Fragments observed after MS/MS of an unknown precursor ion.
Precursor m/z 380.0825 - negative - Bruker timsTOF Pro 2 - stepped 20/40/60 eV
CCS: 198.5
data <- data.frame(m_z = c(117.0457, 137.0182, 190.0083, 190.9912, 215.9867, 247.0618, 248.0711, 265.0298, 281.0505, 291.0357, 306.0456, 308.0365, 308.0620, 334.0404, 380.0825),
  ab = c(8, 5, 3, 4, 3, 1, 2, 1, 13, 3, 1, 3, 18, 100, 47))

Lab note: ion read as [M-H]-, so M = 380.0825 + 1.0073 = 381.0898 Da.
Formula: C18H15N5O3S, +0.6 ppm, RDBE 14 (one of 151 candidates at 10 ppm).
Peak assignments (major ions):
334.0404 C16H8N5O2S-, loss of ethanol (C2H6O)
308.0620 C15H10N5OS-, loss of C3H4O2
215.9867 C9H2N3O2S-, loss of C9H12N2O
190.9912 C8H3N2O2S-, loss of C10H11N3O
117.0457 C7H5N2-, loss of C11H9N3O3S
Pretty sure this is CCOC(=O)Nc1nc2ccc(NC(=O)c3ccnc4[nH]ccc34)cc2s1 - formula checks out as C18H15N5O3S.
